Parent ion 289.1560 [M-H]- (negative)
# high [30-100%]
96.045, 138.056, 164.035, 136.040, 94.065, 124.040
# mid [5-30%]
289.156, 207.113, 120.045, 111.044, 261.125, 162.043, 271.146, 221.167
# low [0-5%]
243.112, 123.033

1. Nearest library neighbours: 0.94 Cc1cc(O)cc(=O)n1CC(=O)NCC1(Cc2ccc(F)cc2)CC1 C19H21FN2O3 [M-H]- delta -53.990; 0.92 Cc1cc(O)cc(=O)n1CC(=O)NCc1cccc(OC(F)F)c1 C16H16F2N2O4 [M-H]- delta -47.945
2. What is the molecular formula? C16H22N2O3
3. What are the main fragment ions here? 164.035 C8H6NO3-, 138.056 C7H8NO2-, 96.045 C5H6NO-
4. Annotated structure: c1(C)cc(O)cc(=O)n1CC(=O)NCC1(C2CC2)CCC1
5. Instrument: Bruker timsTOF Pro 2
6. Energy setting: 40 eV
7. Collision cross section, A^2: 171.1
